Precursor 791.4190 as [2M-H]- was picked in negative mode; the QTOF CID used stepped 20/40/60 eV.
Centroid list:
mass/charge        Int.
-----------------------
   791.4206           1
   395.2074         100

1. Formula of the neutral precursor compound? C20H27F3N4O
2. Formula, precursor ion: C40H53F6N8O2-
